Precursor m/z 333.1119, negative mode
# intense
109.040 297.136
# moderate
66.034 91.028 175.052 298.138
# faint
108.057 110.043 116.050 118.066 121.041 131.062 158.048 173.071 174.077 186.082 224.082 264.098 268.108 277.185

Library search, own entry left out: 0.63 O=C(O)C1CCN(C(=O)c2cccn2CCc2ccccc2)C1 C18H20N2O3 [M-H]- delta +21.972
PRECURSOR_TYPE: [M+Cl]-
Mass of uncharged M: 298.1430
What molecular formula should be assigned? C16H18N4O2
What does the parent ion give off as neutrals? ClH (hydrogen chloride) to 297.136
SMILES: CN1C(=O)CC(CNC(=O)c2ccc[nH]2)C1c1ccncc1
Identity: N-{[(2R,3S)-1-methyl-5-oxo-2-(pyridin-4-yl)pyrrolidin-3-yl]methyl}-1H-pyrrole-2-carboxamide
Which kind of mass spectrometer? Bruker timsTOF Pro 2
Energy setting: 40 eV
Collision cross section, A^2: 176.1
